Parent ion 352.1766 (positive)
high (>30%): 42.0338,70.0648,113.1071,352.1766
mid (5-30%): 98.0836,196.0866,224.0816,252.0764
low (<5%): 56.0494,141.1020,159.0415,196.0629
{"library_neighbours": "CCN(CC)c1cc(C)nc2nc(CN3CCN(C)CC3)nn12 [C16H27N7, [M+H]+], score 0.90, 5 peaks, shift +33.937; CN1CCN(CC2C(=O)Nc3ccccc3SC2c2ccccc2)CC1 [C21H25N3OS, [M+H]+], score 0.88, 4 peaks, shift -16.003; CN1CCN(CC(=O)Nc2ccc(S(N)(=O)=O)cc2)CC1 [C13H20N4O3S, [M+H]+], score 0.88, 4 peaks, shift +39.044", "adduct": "[M+H]+", "candidate_formulas": "C15H26FNO7 (0.0 ppm), C19H21N5O2 (-0.6 ppm), C12H26F4N3O2P (-1.6 ppm), C14H24F3N5S (-3.2 ppm); 19 CHNOPSFCl formulas within 5 ppm", "formula": "C19H21N5O2", "precursor_ion": "C19H22N5O2+", "fragments": "252.0764 C14H10N3O2+; 224.0816 C13H10N3O+; 196.0866 C12H10N3+; 113.1071 C6H13N2+; 98.0836 C5H10N2+; 70.0648 C4H8N+; 42.0338 C2H4N+", "class": "Organoheterocyclic compounds > Benzodiazepines > 1,4-benzodiazepines", "smiles": "CN1CCN(CC(=O)N2c3ccccc3C(=O)Nc3cccnc32)CC1", "name": "pirenzepine", "instrument": "Orbitrap ID-X, MSn scans merged into one pseudo-MS2", "collision_energy": "merged NCE 20/30/40/60"}
